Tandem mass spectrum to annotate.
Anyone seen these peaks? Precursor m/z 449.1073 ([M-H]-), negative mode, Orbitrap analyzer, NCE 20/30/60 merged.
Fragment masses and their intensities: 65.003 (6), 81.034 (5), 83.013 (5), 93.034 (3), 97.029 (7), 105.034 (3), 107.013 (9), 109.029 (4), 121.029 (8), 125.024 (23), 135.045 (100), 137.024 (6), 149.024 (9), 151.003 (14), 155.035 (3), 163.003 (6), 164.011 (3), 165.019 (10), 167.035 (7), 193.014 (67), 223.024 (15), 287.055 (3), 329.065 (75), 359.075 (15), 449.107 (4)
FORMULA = C21H22O11
SMILES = C1(c2ccc(O)c(O)c2)CC(=O)c2c(cc(O)c(C3OC(CO)C(O)C(O)C3O)c2O)O1
NAME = 2-(3,4-dihydroxyphenyl)-5,7-dihydroxy-6-[3,4,5-trihydroxy-6-(hydroxymethyl)oxan-2-yl]-2,3-dihydrochromen-4-one
MAIN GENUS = Aspalathus
